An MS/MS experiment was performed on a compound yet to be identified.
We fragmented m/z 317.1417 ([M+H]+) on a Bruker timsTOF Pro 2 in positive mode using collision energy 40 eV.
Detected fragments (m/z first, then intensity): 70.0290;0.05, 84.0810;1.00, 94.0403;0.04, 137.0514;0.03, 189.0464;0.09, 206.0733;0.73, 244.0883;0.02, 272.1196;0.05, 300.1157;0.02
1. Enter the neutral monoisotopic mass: 316.1336
2. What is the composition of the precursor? C16H18FN4O2+
3. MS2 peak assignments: 272.1196 C15H15FN3O+; 206.0733 C10H9FN3O+; 189.0464 C10H6FN2O+; 94.0403 C4H4N3+; 84.0810 C5H10N+; 70.0290 C3H4NO+
4. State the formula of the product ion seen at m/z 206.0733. C10H9FN3O+
5. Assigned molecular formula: C16H17FN4O2
6. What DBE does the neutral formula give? 10
7. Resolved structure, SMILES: Fc1ccc(Oc2ccnc(NC3CCCCNC3=O)n2)cc1
